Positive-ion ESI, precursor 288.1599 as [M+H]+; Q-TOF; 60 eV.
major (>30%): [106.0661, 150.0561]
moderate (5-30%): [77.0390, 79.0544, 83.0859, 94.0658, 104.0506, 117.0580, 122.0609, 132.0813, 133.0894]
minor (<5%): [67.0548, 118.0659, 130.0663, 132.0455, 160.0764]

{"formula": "C17H21NO3", "smiles": "O=C(O)c1cccc2c1CCCN2C(=O)CC1CCCC1"}
